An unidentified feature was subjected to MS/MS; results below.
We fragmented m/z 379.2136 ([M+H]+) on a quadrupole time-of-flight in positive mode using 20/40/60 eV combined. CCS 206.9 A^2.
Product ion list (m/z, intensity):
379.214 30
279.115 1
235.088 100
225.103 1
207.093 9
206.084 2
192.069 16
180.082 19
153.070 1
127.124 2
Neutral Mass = 378.2056
Precursor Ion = C22H27N4O2+
Fragments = 235.088 C15H11N2O+; 207.093 C14H11N2+; 192.069 C13H8N2+
Formula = C22H26N4O2
Groups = amide, alcohol, tertiary amine, benzene ring, piperazine, imidazole
Smiles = C1CN(CCO)C(C)CN1C(=O)c1ccc2c(c1)ncn2-c1cccc(C)c1
